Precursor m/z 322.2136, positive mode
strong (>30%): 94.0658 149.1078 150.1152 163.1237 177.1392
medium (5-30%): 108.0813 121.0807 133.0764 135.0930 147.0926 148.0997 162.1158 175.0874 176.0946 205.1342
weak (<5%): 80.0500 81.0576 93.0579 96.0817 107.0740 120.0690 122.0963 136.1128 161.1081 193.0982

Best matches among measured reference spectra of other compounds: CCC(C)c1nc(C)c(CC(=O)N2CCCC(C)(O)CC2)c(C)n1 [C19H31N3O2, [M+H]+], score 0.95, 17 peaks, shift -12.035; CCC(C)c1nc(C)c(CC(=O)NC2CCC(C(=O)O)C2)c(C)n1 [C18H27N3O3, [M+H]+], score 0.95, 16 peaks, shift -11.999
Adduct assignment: [M+H]+
Formulas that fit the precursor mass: C14H28FN3O4 (-0.2 ppm), C17H27N3O3 (+3.4 ppm), C14H31N3O3S (-7.1 ppm); 15 CHNOPSFCl formulas within 10 ppm
Which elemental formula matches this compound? C17H27N3O3
Fragment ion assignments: 177.1392 C11H17N2+; 163.1237 C10H15N2+; 150.1152 C9H14N2+; 149.1078 C9H13N2+; 94.0658 C6H8N+
Precursor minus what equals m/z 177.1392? C6H11NO3
Candidate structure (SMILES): c1(C)nc(C(C)CC)nc(C)c1CC(=O)N1CC(O)CC1CO
Instrument: Bruker timsTOF Pro 2
Energy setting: 60 eV
Collision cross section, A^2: 183.1
